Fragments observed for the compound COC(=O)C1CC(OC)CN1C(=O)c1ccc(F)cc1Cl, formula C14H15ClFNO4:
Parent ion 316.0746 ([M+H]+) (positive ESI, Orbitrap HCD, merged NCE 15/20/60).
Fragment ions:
# over 30%
156.9849	256.0535
# 5 to 30%
316.0745	284.0486
